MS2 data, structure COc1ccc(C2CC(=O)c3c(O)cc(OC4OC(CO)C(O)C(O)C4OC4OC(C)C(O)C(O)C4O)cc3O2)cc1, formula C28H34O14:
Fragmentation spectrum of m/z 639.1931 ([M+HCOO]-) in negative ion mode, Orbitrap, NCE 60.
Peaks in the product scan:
**> 30 %** 285.0768
**5–30 %** 151.0031; 164.0110; 241.0867; 270.0534
**≤ 5 %** 175.0754; 201.0547; 217.0860; 226.0632; 243.0653
